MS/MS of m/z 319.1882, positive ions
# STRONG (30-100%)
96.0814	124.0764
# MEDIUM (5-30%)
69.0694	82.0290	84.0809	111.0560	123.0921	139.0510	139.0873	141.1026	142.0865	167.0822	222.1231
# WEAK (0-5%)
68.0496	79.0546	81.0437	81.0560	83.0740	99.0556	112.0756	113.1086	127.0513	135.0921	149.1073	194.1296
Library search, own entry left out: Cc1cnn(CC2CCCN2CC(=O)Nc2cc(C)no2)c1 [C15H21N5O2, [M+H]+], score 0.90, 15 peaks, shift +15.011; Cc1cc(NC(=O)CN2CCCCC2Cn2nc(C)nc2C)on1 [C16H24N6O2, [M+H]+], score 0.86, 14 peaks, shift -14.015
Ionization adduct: [M+H]+
What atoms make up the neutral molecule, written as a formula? C15H22N6O2
Substance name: 2-{2-[(3,5-dimethyl-1H-1,2,4-triazol-1-yl)methyl]pyrrolidin-1-yl}-N-(3-methyl-1,2-oxazol-5-yl)acetamide
Best-matching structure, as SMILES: Cc1cc(NC(=O)CN2CCCC2Cn2nc(C)nc2C)on1
Which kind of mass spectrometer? Bruker timsTOF Pro 2
Collision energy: 40 eV
Collision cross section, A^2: 167.9
